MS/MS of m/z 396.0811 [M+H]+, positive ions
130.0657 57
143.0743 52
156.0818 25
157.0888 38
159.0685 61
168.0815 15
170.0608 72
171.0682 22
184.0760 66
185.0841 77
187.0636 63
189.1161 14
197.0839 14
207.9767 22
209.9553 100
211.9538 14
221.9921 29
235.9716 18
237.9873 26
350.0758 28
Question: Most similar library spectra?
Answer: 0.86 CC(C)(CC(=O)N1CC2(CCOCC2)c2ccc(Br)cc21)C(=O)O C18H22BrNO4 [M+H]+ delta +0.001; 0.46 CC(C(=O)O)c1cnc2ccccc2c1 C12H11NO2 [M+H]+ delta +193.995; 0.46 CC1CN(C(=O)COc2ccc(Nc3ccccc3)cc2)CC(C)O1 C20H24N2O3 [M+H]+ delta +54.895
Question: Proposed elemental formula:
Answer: C18H22BrNO4
Question: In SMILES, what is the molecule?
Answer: CC(CC(=O)O)CC(=O)N1CC2(CCOCC2)c2ccc(Br)cc21
Question: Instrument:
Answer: Bruker timsTOF Pro 2
Question: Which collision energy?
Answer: 60 eV
Question: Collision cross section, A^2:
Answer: 186.2
